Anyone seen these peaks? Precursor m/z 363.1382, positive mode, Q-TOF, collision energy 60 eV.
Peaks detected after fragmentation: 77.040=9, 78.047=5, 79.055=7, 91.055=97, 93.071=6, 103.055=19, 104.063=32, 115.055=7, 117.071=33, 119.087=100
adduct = [M+H]+
neutral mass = 362.1300
precursor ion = C18H23N2O4S+
fragments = 119.087 C9H11+; 117.071 C9H9+; 104.063 C8H8+; 103.055 C8H7+; 91.055 C7H7+
diagnostic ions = 91.055 = benzyl/tropylium; 77.040 = phenyl
formula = C18H22N2O4S
rdbe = 9
groups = amide; sulfonamide; benzene ring; furan
smiles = CCc1ccc(CN(C(=O)c2coc(S(=O)(=O)NC)c2)C2CC2)cc1
